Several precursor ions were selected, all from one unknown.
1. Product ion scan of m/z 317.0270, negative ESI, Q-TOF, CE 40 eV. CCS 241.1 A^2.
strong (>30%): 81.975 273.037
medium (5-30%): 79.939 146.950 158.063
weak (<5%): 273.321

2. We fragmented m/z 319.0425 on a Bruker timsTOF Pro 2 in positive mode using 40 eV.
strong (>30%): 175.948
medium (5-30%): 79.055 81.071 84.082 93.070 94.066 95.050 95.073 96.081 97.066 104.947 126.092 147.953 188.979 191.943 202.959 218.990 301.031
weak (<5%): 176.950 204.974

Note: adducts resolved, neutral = 318.0343 from 317.0270 as [M-H]-, 318.0352 from 319.0425 as [M+H]+.
formula	C11H14N2O5S2
fragments	from the [M+H]+ precursor, 202.959 C5H3N2O3S2+; 175.948 C4H2NO3S2+; 147.953 C3H2NO2S2+; 126.092 C7H12NO+; 94.066 C6H8N+
smiles	C1C2COCC2(C)CN1S(=O)(=O)c1csnc1C(=O)O
